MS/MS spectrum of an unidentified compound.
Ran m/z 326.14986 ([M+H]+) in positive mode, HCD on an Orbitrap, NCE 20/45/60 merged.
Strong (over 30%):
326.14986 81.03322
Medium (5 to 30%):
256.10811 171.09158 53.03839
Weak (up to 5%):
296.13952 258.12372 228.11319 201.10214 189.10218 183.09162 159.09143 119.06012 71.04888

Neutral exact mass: 325.1426. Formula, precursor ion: C18H20N3O3+. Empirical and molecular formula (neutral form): C18H19N3O3. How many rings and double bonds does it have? 11. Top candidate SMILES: O=C(Cn1c(C2CCCO2)nc2ccccc21)NCc1ccco1.
